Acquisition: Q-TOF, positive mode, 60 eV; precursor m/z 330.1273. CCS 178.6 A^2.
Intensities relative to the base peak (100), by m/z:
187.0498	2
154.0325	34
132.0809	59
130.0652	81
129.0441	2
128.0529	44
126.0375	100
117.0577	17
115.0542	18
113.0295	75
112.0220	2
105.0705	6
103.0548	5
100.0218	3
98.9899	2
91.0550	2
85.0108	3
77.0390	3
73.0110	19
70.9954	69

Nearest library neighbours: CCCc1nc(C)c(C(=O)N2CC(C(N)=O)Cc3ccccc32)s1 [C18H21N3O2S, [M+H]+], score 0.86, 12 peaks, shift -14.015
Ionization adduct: [M+H]+
Which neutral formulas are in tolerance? C17H19N3O2S (+0.7 ppm), C13H19N3O7 (-6.9 ppm), C17H16FN3O3 (+7.5 ppm), C11H19ClF3N5O (-9.1 ppm), C9H20FN5O5S (+9.4 ppm); 53 CHNOPSFCl formulas within 10 ppm
Which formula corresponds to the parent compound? C17H19N3O2S
Q: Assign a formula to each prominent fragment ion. 154.0325 C7H8NOS+, 132.0809 C9H10N+, 130.0652 C9H8N+, 128.0529 C6H10NS+, 126.0375 C6H8NS+, 117.0577 C8H7N+, 115.0542 C9H7+, 113.0295 C5H7NS+
Structure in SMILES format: CCc1nc(C)c(C(=O)N2Cc3ccccc3CC2C(N)=O)s1
